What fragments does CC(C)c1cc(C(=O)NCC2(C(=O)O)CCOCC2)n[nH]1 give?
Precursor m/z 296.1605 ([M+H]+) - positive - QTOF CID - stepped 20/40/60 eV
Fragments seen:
- +++ above 30% of base peak: 137.072 [C7H9N2O+] 250.155 [C13H20N3O2+]
- ++ 5-30%: 97.065 [C6H9O+] 122.048 [C6H6N2O+] 154.098 [C7H12N3O+] 166.098 [C8H12N3O+] 220.145 [C12H18N3O+] 278.150 [C14H20N3O3+]
- + below 5%: 94.053 [C5H6N2+] 232.145 [C13H18N3O+] 296.161 [C14H22N3O4+]
